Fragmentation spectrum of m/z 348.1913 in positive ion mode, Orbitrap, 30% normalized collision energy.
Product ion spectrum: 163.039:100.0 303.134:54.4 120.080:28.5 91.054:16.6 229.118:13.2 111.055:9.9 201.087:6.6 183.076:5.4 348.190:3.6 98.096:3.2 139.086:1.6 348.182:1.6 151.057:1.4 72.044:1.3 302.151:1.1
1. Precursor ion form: [M+H]+
2. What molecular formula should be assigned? C18H25N3O4
3. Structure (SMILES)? CN(C)C(=O)N1CCC(CNC(=O)c2cccc3c2OCCO3)CC1
